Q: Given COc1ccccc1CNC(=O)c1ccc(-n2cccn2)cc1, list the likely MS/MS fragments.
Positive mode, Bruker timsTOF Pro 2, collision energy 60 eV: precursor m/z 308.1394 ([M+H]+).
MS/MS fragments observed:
intense (> 30 %): [91.0553]
moderate (5–30 %): [89.0395, 116.0504, 117.0472, 142.0535, 143.0612, 171.0565]
faint (≤ 5 %): [121.0653]
